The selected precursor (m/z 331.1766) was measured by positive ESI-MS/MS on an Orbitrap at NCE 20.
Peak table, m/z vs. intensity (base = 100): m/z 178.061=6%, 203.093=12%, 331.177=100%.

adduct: [M+H]+
formula: C17H22N4O3
groups: amide, pyridine, imidazole
name: 11-{3-methyl-3H-imidazo[4,5-b]pyridine-7-carbonyl}-3,8-dioxa-11-azaspiro[5.6]dodecane
smiles: Cn1cnc2c(C(=O)N3CCOCC4(CCOCC4)C3)ccnc21
